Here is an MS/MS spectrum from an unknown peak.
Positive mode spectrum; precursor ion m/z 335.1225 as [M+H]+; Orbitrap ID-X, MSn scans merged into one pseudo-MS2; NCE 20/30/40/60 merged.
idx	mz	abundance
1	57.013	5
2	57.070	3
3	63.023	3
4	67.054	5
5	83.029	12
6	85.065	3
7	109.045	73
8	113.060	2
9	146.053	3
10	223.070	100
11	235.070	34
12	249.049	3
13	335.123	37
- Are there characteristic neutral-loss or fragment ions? 109.045 = fluorobenzyl, 57.070 = butyl cation
- Composition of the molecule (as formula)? C17H19FN2O2S
- Please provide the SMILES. C1COCC(C(=O)Nc2nc(C)c(Cc3ccc(F)cc3)s2)C1
